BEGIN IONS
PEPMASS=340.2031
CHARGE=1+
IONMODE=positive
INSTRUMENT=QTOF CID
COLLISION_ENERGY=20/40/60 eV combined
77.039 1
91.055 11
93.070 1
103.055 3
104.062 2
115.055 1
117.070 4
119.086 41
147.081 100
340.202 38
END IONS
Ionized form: [M+H]+. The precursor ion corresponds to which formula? C20H26N3O2+. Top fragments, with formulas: 147.081 C10H11O+; 119.086 C9H11+; 117.070 C9H9+. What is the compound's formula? C20H25N3O2. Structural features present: amide; aniline nitrogen; benzene ring; pyridine; morpholine. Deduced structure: Cc1cc(C)c(C(=O)NCc2cccc(N3CCOCC3)n2)c(C)c1.
